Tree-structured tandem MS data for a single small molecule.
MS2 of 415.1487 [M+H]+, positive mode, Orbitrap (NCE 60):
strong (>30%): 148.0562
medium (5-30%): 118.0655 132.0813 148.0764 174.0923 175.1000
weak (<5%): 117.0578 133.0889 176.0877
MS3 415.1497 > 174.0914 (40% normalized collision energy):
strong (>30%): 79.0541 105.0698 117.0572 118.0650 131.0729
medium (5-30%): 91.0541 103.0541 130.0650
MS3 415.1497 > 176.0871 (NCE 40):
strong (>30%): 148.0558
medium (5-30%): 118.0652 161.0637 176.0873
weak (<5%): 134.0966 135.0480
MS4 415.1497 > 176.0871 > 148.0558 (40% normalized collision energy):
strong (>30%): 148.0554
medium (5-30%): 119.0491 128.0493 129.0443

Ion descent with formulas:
C22H24FN2O3S+ -(C11H12FNO2S)-> C11H12NO+
C22H24FN2O3S+ -(C11H13NO3S)-> C11H11FN+ -(C2H4)-> C9H7FN+
1. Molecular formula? C22H23FN2O3S
2. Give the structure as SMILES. C1c2cc(S(=O)(=O)N3CC4(CCC4)c4c(F)cccc43)ccc2N(C(C)=O)C1C
